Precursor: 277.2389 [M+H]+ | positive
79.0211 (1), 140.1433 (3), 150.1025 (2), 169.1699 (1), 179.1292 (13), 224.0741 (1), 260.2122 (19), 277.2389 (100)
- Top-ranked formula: C16H28N4
- Moieties: primary amine; tertiary amine; pyrrolidine; pyrazole
- Give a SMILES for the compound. Cn1cc(C2CN(CCC(C)(C)C3CC3)CC2N)cn1
- MS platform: Orbitrap ID-X
- CE: NCE 20%
